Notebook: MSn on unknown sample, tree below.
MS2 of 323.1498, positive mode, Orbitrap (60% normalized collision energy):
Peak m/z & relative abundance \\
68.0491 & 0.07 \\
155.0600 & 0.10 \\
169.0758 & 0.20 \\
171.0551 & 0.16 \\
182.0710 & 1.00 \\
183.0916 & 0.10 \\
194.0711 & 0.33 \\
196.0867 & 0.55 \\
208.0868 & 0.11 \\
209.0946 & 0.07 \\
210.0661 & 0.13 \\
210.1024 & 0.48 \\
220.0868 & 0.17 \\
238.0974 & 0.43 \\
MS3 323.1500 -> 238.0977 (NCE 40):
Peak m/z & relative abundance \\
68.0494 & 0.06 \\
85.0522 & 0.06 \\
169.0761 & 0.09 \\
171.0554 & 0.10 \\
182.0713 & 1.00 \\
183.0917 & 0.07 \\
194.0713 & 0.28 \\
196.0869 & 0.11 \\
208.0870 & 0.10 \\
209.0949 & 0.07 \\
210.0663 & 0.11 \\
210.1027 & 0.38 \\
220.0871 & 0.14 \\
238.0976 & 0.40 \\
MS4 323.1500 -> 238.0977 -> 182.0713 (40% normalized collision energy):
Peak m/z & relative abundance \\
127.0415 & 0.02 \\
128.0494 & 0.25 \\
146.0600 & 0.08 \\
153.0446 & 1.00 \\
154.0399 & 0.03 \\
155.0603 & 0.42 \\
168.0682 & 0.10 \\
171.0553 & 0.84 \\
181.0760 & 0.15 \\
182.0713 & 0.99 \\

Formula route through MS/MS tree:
C18H19N4O2+ -(C4H7NO)-> C14H12N3O+ -(C3H4O)-> C11H8N3+
{"adduct": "[M+H]+", "formula": "C18H18N4O2", "smiles": "N#Cc1cc2ccccc2nc1N1CCOC(C(=O)NC2CC2)C1", "name": "4-(3-cyanoquinolin-2-yl)-N-cyclopropylmorpholine-2-carboxamide"}
